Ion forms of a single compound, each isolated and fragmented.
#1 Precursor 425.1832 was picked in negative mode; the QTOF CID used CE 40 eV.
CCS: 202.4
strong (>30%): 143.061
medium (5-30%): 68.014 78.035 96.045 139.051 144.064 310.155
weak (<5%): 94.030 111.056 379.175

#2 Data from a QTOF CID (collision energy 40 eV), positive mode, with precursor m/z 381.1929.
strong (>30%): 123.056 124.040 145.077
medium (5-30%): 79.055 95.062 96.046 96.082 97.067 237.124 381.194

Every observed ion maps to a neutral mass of 380.1850 from 425.1832 as [M+HCOO]-; 380.1856 from 381.1929 as [M+H]+.
Formula	C21H24N4O3
Fragments	from the [M+HCOO]- precursor, 310.155 C18H20N3O2-, 143.061 C9H7N2-, 139.051 C6H7N2O2-, 96.045 C5H6NO-, 78.035 C5H4N-
Smiles	O=C(CCc1ccon1)NC1CC(Cn2ccnc2-c2ccccc2)CC1O
